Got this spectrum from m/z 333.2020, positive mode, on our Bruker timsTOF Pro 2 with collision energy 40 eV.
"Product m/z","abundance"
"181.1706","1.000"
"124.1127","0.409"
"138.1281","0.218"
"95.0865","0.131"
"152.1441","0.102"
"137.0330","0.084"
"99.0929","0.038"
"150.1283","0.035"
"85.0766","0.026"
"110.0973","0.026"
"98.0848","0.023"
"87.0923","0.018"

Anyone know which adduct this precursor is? [M+H]+. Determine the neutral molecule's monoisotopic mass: 332.1936. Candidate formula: C14H23F3N6. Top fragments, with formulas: 181.1706 C11H21N2+, 152.1441 C10H18N+, 138.1281 C9H16N+, 124.1127 C8H14N+, 95.0865 C7H11+. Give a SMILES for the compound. CN1CCN(Cc2nnnn2CC(F)(F)F)C2(CCCCC2)C1.
